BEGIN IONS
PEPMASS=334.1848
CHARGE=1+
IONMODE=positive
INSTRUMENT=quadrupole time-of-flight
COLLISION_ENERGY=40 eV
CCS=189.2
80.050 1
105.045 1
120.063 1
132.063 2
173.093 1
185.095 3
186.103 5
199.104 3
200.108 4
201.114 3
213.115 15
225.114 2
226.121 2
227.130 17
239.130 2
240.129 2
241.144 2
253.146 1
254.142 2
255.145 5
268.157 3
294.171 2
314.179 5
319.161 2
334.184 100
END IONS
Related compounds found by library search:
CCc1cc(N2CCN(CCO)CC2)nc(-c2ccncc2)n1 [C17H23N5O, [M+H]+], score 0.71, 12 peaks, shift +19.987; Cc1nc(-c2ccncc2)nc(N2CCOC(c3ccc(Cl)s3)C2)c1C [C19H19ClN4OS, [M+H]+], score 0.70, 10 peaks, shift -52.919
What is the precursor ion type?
[M+H]+
Candidate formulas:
C17H21F2N5 (+3.1 ppm), C13H26F3NO5 (+3.6 ppm), C13H27ClF3N3O (-5.9 ppm); 24 CHNOPSFCl formulas within 10 ppm
Provide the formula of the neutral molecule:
C17H21F2N5
PRECURSOR_FORMULA:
C17H22F2N5+
NEUTRAL_LOSSES:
FH (hydrogen fluoride) to 314.179
2D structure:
CCc1cc(N2CCN(CC(F)F)CC2)nc(-c2ccncc2)n1
